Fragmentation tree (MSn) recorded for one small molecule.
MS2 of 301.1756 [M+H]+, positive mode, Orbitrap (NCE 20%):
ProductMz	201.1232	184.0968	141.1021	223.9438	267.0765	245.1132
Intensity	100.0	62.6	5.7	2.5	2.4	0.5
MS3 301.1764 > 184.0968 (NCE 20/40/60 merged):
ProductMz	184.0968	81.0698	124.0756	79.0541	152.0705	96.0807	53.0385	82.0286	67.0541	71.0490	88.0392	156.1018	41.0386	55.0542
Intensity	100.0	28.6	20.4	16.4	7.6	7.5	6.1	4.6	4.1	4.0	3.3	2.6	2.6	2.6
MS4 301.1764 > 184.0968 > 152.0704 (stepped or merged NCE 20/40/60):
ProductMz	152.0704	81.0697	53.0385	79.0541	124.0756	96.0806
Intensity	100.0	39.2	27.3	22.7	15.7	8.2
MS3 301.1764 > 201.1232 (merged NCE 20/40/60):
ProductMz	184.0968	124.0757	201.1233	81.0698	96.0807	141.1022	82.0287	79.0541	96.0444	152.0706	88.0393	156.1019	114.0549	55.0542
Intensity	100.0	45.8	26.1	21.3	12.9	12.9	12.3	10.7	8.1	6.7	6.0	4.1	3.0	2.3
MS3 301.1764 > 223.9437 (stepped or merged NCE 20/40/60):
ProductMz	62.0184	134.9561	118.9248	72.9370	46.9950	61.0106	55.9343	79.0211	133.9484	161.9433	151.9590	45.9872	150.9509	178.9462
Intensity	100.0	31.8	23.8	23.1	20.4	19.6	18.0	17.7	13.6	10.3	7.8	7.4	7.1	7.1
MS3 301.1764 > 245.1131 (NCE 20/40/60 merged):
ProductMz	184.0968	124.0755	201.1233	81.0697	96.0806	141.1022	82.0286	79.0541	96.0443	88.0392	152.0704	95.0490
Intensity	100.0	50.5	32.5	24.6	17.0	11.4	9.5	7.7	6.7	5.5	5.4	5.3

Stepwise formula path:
C14H25N2O5+ -(C5H11NO2)-> C9H14NO3+ -(CH4O)-> C8H10NO2+
C14H25N2O5+ -(C5H8O2)-> C9H17N2O3+
C14H25N2O5+ -(C4H8)-> C10H17N2O5+
1. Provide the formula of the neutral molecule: C14H24N2O5
2. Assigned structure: COC(=O)C(CC1CCCNC1=O)NC(=O)OC(C)(C)C
